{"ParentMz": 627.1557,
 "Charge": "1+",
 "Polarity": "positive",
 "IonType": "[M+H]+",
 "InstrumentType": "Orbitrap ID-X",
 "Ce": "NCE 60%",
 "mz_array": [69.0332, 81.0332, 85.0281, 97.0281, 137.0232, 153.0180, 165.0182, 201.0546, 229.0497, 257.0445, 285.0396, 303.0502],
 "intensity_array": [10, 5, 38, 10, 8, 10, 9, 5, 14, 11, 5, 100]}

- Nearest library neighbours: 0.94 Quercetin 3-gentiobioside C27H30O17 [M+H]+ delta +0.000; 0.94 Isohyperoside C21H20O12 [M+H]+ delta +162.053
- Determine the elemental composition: C27H30O17
- Which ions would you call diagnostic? 153.0180 = flavonoid A-ring RDA ion (1,3A+)
- Class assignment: Flavonoids / Flavonoid glycosides
- What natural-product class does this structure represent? Shikimates and Phenylpropanoids; Flavonoids
- Can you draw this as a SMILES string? O=c1c(OC2OC(CO)C(OC3OC(CO)C(O)C(O)C3O)C(O)C2O)c(-c2ccc(O)c(O)c2)oc2cc(O)cc(O)c12
- Where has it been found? Prunus persica, Prunus dulcis, Prunus avium
